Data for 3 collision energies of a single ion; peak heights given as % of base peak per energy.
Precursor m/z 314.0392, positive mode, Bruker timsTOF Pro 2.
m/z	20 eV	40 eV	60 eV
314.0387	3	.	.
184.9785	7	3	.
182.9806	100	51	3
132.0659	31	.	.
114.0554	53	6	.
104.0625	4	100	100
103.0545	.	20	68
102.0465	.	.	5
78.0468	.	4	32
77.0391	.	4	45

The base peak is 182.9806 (C8H8Br+) when the collision energy is low and 104.0625 (C8H8+) when it is high.
ADDUCT: [M+H]+
FRAGMENTS: 182.9806 C8H8Br+, 132.0659 C5H10NO3+, 114.0554 C5H8NO2+, 104.0625 C8H8+, 103.0545 C8H7+, 78.0468 C6H6+, 77.0391 C6H5+
FORMULA: C13H16BrNO3
SMILES: CC(C(=O)O)C(=O)N(C)C(C)c1ccccc1Br
